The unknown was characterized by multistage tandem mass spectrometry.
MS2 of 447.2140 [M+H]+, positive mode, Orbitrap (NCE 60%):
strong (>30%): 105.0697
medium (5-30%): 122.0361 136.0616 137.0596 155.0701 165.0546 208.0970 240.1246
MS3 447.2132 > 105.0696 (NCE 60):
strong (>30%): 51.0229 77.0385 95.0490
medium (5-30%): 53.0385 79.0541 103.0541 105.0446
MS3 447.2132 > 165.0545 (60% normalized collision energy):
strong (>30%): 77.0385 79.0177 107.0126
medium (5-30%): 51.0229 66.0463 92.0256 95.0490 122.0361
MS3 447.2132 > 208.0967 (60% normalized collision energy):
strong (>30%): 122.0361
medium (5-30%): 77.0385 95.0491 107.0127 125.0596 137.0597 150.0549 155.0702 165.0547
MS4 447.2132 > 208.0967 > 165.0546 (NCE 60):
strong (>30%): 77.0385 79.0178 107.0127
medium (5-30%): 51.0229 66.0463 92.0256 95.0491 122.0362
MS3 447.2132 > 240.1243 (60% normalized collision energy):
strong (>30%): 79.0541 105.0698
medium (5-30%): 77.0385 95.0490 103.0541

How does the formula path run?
C24H27N6O3+ -(C16H18N6O3)-> C8H9+
C24H27N6O3+ -(C15H18N6)-> C9H9O3+
C24H27N6O3+ -(C13H13N5)-> C11H14NO3+ -(C2H5N)-> C9H9O3+
C24H27N6O3+ -(C11H13NO3)-> C13H14N5+
Give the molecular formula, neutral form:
C24H26N6O3
Any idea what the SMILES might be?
COc1cc(OC)cc(C(=O)NCCn2ncc3c(NCCc4ccccc4)ncnc32)c1
